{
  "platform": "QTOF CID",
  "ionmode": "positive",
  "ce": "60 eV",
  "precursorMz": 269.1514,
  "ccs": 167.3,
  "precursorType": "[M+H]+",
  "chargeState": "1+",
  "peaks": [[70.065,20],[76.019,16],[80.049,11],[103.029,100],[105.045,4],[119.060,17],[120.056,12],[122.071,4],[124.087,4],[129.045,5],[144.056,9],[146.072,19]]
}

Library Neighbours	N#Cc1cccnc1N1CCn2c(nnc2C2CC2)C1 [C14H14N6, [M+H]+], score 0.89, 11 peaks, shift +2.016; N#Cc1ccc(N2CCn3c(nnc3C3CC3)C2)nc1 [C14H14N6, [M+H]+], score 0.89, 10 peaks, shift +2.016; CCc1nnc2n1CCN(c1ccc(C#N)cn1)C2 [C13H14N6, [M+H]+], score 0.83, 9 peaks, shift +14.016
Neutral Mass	268.1436
Formula	C14H16N6
Fragments	146.072 C8H8N3+, 120.056 C6H6N3+, 119.060 C7H7N2+, 103.029 C6H3N2+, 76.019 C5H2N+
Groups	nitrile, pyridine
Smiles	c1cc(N2CCn3c(nnc3C(C)C)C2)ncc1C#N
